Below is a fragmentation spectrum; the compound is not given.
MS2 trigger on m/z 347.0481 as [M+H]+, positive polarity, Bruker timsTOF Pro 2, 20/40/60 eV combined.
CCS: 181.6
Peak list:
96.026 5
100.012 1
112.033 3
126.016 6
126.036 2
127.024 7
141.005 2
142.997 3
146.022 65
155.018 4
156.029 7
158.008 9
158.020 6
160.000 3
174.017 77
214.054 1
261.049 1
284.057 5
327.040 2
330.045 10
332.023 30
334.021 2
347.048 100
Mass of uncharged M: 346.0399
Formula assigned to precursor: C14H11F4N2O2S+
Assign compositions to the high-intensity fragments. 332.023 C13H8F4N2O2S+; 284.057 C13H8F4N2O+; 158.020 C7H3F3N+
Formula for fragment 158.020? C7H3F3N+
Neutral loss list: CH3 (a methyl radical) to 332.023
Give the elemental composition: C14H10F4N2O2S
How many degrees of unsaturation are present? 9
What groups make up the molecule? amide, benzene ring, pyridine, trifluoromethyl, aryl fluoride
SMILES: CS(=O)c1ccc(NC(=O)c2ccc(C(F)(F)F)nc2)cc1F
